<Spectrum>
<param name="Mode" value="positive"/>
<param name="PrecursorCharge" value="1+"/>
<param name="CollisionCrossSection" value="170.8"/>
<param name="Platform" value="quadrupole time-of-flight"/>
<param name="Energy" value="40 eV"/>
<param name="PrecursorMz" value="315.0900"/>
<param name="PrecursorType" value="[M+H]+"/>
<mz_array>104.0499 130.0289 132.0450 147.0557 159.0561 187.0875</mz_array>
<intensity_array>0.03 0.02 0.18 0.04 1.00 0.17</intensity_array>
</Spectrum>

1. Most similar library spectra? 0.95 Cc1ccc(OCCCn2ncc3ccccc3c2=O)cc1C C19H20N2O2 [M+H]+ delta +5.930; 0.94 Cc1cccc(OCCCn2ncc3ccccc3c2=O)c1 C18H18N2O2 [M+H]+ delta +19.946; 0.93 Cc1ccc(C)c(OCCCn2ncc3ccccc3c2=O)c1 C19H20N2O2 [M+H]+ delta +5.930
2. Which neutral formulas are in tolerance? C17H15ClN2O2 (+1.6 ppm), C8H16F5N2O3P (+2.7 ppm), C11H10N10S (+5.3 ppm), C12H15ClF4N2O (+5.8 ppm); 63 CHNOPSFCl formulas within 10 ppm
3. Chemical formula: C17H15ClN2O2
4. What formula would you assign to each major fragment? 187.0875 C11H11N2O+, 159.0561 C9H7N2O+, 147.0557 C8H7N2O+
5. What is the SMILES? O=c1c2ccccc2cnn1CCCOc1ccc(Cl)cc1
6. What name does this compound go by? 2-[3-(4-chlorophenoxy)propyl]-1,2-dihydrophthalazin-1-one
